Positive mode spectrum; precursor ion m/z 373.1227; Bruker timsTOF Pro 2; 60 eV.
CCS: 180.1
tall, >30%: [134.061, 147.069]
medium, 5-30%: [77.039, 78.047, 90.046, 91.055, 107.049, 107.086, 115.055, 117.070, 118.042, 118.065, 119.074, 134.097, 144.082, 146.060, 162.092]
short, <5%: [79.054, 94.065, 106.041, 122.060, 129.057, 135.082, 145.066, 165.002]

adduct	[M+H]+
formula	C19H20N2O4S
fragments	162.092 C10H12NO+; 147.069 C9H9NO+; 134.061 C8H8NO+
diagnostic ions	91.055 = benzyl/tropylium; 77.039 = phenyl
rdbe	11
smiles	Cc1ccc2c(c1)N(S(=O)(=O)c1ccc3c(c1)C(=O)NCC3)CC(C)O2
